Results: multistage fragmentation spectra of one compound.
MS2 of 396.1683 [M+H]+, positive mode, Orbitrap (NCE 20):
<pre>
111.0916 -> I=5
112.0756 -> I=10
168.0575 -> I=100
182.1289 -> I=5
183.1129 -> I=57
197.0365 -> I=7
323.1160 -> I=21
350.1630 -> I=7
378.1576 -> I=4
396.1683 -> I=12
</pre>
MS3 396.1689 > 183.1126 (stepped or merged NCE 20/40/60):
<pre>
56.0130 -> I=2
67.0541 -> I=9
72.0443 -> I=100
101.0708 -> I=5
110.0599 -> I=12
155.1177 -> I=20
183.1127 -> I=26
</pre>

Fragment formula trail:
C19H27ClN3O4+ -(C10H12ClNO2)-> C9H15N2O2+
Formula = C19H26ClN3O4
Smiles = CCC(NC(=O)C1CCN(C(=O)N(C)C)CC1)(C(=O)O)c1ccc(Cl)cc1
